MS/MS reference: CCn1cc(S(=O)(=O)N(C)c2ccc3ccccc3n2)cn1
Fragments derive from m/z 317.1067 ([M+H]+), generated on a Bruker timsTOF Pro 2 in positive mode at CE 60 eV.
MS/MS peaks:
#MZ  int  ion
129.058  1000  C9H7N+
130.066  549  C9H8N+
157.077  241  C10H9N2+
128.050  212  C9H6N+
102.047  122
